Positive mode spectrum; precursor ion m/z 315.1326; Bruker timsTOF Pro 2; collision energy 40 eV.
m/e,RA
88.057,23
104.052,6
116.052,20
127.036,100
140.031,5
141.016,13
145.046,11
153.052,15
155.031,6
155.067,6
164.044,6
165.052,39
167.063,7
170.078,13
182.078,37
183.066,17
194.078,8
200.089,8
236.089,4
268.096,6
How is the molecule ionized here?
[M+H]+
Formula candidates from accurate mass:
C11H19N6O3P (-1.0 ppm), C15H17F3N2O2 (+3.5 ppm), C10H24ClN4O3P (-6.8 ppm), C12H18N4O6 (+8.6 ppm); 47 CHNOPSFCl formulas within 10 ppm
Which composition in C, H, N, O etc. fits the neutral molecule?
C15H17F3N2O2
Write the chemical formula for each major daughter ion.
170.078 C9H10F2N+, 116.052 C5H7FNO+, 88.057 C4H7FN+
Deduced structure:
O=C(NC1CCOC1c1ccc(F)c(F)c1)C1(F)CCNC1
Identified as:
rac-N-[(2R,3S)-2-(3,4-difluorophenyl)oxolan-3-yl]-3-fluoropyrrolidine-3-carboxamide
